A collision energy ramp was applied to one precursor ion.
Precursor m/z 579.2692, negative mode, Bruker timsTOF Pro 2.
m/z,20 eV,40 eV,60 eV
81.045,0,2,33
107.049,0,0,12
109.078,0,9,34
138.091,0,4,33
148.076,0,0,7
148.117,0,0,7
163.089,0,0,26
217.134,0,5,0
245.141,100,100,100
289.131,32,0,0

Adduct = [2M-H]-
Fragments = 289.131 C14H17N4O3-; 245.141 C13H17N4O-; 138.091 C8H12NO-; 107.049 C7H7O-
Formula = C14H18N4O3
Smiles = O=C(O)c1cn(C2CCN(C(=O)C3CC=CCC3)C2)nn1
